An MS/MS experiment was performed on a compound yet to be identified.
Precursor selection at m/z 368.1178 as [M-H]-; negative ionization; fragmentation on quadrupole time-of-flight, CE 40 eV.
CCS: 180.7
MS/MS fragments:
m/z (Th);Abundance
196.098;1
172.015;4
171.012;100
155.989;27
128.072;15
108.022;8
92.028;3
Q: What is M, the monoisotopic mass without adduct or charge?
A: 369.1246
Q: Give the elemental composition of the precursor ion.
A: C17H22NO6S-
Q: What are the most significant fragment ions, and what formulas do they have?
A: 171.012 C7H7O3S-, 155.989 C6H4O3S-, 128.072 C6H10NO2-, 108.022 C6H4O2-, 92.028 C6H4O-
Q: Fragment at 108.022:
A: C6H4O2-
Q: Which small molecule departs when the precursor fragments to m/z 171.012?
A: C10H15NO3
Q: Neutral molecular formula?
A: C17H23NO6S
Q: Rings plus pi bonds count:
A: 7
Q: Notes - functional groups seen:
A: carboxylic acid; amide; sulfone; benzene ring; pyrrolidine
Q: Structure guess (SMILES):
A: CC1(C(=O)O)CCN(C(=O)CCCOc2ccc(S(C)(=O)=O)cc2)C1
Q: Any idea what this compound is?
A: 1-[4-(4-methanesulfonylphenoxy)butanoyl]-3-methylpyrrolidine-3-carboxylic acid
